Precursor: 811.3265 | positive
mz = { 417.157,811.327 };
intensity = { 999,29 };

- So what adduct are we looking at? [2M+Na]+
- What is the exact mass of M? 394.1675
- Write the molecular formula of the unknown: C18H26N4O4S
- DBE: 8
- Instrument: Bruker timsTOF Pro 2
- CE: stepped 20/40/60 eV
- CCS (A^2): 260.9
